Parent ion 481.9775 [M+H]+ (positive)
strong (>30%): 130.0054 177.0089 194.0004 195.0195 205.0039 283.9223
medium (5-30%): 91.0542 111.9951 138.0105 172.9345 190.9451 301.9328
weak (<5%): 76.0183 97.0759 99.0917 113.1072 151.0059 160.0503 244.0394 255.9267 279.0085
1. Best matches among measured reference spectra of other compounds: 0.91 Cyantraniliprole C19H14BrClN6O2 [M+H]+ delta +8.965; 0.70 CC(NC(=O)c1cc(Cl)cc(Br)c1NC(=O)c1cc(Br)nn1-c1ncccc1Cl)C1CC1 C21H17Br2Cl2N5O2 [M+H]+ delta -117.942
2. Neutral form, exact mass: 480.9708
3. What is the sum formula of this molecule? C18H14BrCl2N5O2
4. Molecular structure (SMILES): CNC(=O)c1cc(Cl)cc(C)c1NC(=O)c1cc(Br)nn1-c1ncccc1Cl
5. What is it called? Chlorantraniliprole
6. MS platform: Orbitrap ID-X
7. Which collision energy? NCE 60
